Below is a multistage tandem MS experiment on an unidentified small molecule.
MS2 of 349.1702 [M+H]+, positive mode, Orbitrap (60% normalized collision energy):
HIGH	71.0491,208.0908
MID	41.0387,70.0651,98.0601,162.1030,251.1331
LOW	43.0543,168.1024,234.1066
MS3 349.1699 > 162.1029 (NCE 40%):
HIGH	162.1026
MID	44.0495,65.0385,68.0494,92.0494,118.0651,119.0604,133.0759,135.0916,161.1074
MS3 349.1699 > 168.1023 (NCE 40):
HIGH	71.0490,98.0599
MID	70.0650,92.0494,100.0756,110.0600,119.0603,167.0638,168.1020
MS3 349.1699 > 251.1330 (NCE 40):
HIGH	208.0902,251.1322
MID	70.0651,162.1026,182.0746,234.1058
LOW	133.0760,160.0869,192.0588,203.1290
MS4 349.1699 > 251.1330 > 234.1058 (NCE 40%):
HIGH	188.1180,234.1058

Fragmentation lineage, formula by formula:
C17H25N4O2S+ -(C8H13NO2S)-> C9H12N3+
C17H25N4O2S+ -(C8H11N3S)-> C9H14NO2+
C17H25N4O2S+ -(C5H6O2)-> C12H19N4S+ -(H3N)-> C12H16N3S+
{"formula": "C17H24N4O2S", "smiles": "CSc1nc(C2CC2)cc(N2CCN(C(=O)C3CCCO3)CC2)n1", "name": "4-cyclopropyl-2-(methylsulfanyl)-6-[4-(oxolane-2-carbonyl)piperazin-1-yl]pyrimidine"}
